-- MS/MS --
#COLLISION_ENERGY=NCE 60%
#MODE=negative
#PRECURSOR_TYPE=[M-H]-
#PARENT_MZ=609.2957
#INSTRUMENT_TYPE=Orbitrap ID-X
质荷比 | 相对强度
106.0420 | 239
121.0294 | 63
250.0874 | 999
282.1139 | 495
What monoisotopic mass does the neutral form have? 610.3043
Possible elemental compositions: C31H53Cl2FO4S (+0.7 ppm), C37H42N2O6 (-2.1 ppm), C36H42F4N2S (+4.1 ppm), C28H38F4N8O3 (+4.4 ppm); 251 CHNOPSFCl formulas within 5 ppm
Give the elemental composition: C37H42N2O6
Structural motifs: phenol; methoxy; tertiary amine; benzene ring
Deduced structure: COc1cc2c(cc1OC)C(Cc1ccc(O)c(Oc3cc4c(cc3OC)CCN(C)C4Cc3ccc(O)cc3)c1)N(C)CC2
Give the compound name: Liensinine
Reported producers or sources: Nelumbo nucifera
